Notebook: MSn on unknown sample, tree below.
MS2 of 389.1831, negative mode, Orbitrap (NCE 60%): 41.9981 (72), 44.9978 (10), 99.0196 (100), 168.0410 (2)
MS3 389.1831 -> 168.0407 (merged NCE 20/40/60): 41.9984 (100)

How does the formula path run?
C19H25N4O5- -(C13H19NO2)-> C6H6N3O3-
Q: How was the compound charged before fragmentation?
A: [M+HCOO]-
Q: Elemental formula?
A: C18H24N4O3
Q: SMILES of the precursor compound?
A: O=C(NCCN1C(=O)CNC1=O)N1CCC(Cc2ccccc2)CC1
Q: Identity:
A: 4-benzyl-N-[2-(2,5-dioxoimidazolidin-1-yl)ethyl]piperidine-1-carboxamide
